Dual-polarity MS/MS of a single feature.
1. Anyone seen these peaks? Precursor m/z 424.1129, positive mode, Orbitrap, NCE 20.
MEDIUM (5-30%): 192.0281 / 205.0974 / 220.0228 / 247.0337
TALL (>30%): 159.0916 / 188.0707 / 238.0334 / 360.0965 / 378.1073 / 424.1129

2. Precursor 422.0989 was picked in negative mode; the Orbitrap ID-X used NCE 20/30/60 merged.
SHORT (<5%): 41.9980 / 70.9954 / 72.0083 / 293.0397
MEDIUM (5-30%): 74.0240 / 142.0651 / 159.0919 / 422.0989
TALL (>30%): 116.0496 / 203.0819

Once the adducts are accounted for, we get 423.1056 from 424.1129 as [M+H]+; 423.1062 from 422.0989 as [M-H]-.
1. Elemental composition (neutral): C22H18FN3O3S
2. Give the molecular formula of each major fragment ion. from the [M-H]- precursor, 203.0819 C11H11N2O2-; 159.0919 C10H11N2-; 116.0496 C8H6N-; 74.0240 C2H4NO2-; 72.0083 C2H2NO2-
3. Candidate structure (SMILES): O=C(Cc1csc(-c2ccc(F)cc2)n1)NC(Cc1c[nH]c2ccccc12)C(=O)O
